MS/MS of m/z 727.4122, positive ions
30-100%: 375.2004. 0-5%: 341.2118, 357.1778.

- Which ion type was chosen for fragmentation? [2M+Na]+
- Which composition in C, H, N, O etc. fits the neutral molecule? C17H28N4O4
- Instrument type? Bruker timsTOF Pro 2
- Collision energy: 20/40/60 eV combined
- Collision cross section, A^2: 263.0
